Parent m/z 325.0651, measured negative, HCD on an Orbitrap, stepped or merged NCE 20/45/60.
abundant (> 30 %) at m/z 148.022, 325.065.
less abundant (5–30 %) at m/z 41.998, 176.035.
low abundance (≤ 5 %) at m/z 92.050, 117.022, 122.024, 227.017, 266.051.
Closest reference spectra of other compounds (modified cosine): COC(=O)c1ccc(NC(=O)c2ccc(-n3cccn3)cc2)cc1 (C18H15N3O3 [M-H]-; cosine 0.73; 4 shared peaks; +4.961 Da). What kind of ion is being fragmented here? [M-H]-. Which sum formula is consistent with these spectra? C17H14N2O3S. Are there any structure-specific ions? 41.998 = cyanate. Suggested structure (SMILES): COC(=O)c1ccc(NC(=O)c2ccc3nc(C)sc3c2)cc1.
